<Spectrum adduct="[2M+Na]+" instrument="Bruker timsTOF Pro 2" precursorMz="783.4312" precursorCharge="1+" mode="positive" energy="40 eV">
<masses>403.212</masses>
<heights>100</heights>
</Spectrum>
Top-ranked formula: C22H28N4O2
Annotate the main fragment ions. 403.212 C22H28N4NaO2+
